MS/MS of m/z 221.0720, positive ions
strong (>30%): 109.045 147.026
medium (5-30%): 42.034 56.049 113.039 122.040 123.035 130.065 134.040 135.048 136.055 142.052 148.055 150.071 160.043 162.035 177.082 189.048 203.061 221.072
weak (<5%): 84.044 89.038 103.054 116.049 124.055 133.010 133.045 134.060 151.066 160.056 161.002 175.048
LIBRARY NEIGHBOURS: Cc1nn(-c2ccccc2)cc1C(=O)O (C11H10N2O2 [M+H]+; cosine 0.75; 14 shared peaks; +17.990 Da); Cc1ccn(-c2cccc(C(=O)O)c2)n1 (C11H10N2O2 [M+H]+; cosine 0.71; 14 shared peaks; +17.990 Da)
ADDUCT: [M+H]+
CANDIDATE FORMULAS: C11H9FN2O2 (-0.4 ppm), C12H13O2P (-2.7 ppm), C13H13ClO (-3.5 ppm), C6H10ClFN6 (+3.5 ppm), C14H8N2O (+4.8 ppm); 7 CHNOPSFCl formulas within 5 ppm
FORMULA: C11H9FN2O2
DIAGNOSTIC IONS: 109.045 = fluorobenzyl
SMILES: c1c(F)cccc1-n1cc(C(=O)O)c(C)n1
INSTRUMENT: Orbitrap ID-X
COLLISION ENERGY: 45% (normalized)
